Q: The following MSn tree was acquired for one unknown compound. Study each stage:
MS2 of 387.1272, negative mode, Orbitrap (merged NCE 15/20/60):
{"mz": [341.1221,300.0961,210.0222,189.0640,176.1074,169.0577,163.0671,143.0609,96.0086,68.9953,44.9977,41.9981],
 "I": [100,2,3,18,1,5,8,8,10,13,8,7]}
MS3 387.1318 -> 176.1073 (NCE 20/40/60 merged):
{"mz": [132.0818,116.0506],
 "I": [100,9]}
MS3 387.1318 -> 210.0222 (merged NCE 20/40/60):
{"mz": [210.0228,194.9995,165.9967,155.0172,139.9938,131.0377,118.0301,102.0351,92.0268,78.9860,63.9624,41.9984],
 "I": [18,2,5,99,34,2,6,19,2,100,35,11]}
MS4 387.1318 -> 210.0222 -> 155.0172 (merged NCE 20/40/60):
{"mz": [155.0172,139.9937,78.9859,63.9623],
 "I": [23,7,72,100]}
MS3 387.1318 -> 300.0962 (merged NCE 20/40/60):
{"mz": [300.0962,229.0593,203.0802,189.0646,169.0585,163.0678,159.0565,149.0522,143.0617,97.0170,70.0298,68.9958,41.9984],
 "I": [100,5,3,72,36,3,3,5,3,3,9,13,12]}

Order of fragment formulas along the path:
C16H18F3N4O4- -(C3H5NO2)-> C13H13F3N3O2-
Give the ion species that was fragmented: [M+HCOO]-. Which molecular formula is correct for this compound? C15H17F3N4O2. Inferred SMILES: Cc1cc(CNC(=O)Cn2nc(C(F)(F)F)c3c2CCCC3)on1.
